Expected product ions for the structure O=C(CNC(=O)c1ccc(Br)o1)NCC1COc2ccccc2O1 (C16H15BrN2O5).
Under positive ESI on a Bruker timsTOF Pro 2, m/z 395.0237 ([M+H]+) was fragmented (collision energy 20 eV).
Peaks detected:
166.0873:100 201.9500:18 229.9455:29 395.0261:5
